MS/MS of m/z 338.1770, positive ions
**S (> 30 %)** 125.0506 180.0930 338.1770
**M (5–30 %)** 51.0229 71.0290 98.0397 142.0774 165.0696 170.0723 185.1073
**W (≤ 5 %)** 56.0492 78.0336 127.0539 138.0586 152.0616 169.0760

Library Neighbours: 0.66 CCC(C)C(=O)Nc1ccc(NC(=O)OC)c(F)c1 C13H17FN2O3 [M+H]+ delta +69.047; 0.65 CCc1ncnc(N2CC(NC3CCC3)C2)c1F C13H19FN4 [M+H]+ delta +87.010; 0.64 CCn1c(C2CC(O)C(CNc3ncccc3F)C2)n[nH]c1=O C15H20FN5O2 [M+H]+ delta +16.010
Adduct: [M+H]+
Formula: C19H20FN5
Precursor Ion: C19H21FN5+
Fragments: 185.1073 C12H13N2+, 180.0930 C9H11FN3+, 152.0616 C7H7FN3+, 142.0774 C6H9FN3+, 125.0506 C6H6FN2+
Rdbe: 12
Groups: benzene ring; imidazole; pyrimidine; aryl fluoride
Smiles: CCc1ncnc(N2CC(n3c(C4CC4)nc4ccccc43)C2)c1F
Instrument: Orbitrap ID-X, MSn scans merged into one pseudo-MS2
Collision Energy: stepped or merged NCE 20/40/45/60
